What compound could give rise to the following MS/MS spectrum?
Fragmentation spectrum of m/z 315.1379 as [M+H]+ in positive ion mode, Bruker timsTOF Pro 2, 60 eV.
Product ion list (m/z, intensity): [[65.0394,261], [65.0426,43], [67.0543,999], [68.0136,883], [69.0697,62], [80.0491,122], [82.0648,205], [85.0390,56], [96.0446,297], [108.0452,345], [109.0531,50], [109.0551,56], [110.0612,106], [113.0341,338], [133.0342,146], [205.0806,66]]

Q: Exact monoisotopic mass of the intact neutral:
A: 314.1300
Q: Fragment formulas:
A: 113.0341 C4H5N2O2+; 108.0452 C6H6NO+; 96.0446 C5H6NO+; 82.0648 C5H8N+; 80.0491 C5H6N+; 68.0136 C3H2NO+; 67.0543 C5H7+; 65.0394 C5H5+
Q: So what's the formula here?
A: C14H22N2O4S
Q: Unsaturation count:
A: 5
Q: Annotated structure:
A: C1CS(=O)(=O)CCC1NC(=O)c1cc(C(CC)CC)no1
